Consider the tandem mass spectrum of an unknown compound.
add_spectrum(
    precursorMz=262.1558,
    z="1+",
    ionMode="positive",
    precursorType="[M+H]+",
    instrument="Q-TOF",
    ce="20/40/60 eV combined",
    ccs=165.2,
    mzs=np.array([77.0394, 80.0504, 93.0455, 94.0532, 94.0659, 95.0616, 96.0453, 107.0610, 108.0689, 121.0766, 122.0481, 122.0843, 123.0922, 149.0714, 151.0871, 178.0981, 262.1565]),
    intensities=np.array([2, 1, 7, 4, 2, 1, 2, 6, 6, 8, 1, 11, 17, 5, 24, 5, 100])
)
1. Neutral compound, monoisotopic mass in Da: 261.1477
2. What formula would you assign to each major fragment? 151.0871 C8H11N2O+, 149.0714 C8H9N2O+, 123.0922 C7H11N2+, 122.0843 C7H10N2+, 121.0766 C7H9N2+, 108.0689 C6H8N2+, 107.0610 C6H7N2+, 93.0455 C5H5N2+
3. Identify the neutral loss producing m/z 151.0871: C6H9NO
4. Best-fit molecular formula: C14H19N3O2
5. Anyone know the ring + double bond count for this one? 7
6. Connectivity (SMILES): C(C)c1cc(C(=O)N2CC(O)C3(CC3)C2)c(C)nn1
